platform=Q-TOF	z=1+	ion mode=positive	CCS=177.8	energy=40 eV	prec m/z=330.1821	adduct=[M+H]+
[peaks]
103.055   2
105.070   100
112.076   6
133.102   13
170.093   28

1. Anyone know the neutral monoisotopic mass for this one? 329.1739
2. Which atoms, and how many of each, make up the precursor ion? C18H24N3O3+
3. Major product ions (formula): 170.093 C7H12N3O2+; 133.102 C10H13+; 112.076 C6H10NO+; 105.070 C8H9+
4. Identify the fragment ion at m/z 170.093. C7H12N3O2+
5. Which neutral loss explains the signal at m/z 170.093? C11H12O
6. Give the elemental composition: C18H23N3O3
7. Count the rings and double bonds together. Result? 9
8. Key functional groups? amide, benzene ring, piperidine
9. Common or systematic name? 5-{1-[2-methyl-3-(2-methylphenyl)propanoyl]piperidin-4-yl}-2,3-dihydro-1,3,4-oxadiazol-2-one
10. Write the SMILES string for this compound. Cc1ccccc1CC(C)C(=O)N1CCC(c2n[nH]c(=O)o2)CC1
